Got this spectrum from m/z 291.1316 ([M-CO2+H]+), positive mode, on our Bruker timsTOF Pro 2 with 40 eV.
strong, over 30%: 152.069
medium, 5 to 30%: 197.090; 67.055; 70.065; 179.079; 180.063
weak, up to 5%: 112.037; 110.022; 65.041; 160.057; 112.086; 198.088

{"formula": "C14H17F3N2O4", "smiles": "O=C1C(NC(=O)C2(C(=O)O)CC=CC2)CCCN1CC(F)(F)F"}
